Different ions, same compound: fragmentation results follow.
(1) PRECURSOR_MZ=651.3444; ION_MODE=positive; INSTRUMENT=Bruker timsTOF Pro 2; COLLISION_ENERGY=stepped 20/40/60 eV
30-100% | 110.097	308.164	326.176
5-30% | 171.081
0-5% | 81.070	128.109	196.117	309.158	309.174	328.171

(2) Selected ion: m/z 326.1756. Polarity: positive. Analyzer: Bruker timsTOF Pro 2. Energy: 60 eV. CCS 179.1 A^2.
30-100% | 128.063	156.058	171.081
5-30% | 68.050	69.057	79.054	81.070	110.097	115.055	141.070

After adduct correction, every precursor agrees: 325.1686 from 651.3444 as [2M+H]+, 325.1683 from 326.1756 as [M+H]+.
formula	C20H23NO3
fragments	from the [2M+H]+ precursor, 326.176 C20H24NO3+; 308.164 C20H22NO2+; 171.081 C12H11O+; 110.097 C7H12N+
smiles	COc1ccc2cccc(CC(=O)N3CCC(O)(C4CC4)C3)c2c1
